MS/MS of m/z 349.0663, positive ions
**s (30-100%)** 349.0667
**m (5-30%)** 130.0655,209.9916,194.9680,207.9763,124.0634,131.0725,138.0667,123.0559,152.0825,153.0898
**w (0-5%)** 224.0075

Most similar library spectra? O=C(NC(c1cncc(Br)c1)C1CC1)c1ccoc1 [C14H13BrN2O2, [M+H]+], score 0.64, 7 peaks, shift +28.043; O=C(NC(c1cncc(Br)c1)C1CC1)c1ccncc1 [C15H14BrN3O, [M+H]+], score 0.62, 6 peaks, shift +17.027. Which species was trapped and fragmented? [M+H]+. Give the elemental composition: C15H17BrN4O. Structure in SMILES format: COc1nc(C)cc(N2CCCC2c2cncc(Br)c2)n1. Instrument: Bruker timsTOF Pro 2. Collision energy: 20/40/60 eV combined. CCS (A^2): 171.9.
